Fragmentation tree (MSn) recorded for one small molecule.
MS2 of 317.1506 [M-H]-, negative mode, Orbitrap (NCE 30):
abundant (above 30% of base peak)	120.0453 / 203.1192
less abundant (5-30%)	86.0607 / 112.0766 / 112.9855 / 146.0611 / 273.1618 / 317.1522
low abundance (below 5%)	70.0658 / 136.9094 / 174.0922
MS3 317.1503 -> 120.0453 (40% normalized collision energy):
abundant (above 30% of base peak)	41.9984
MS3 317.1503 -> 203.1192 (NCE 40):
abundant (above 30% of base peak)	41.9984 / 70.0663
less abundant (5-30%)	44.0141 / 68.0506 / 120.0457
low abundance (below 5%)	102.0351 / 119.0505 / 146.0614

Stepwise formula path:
C17H21N2O4- -(C10H15NO3)-> C7H6NO-
C17H21N2O4- -(C5H6O3)-> C12H15N2O-
1. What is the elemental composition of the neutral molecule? C17H22N2O4
2. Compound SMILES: CC(C)C(=O)N1CCCN(C(=O)c2cccc(C(=O)O)c2)CC1
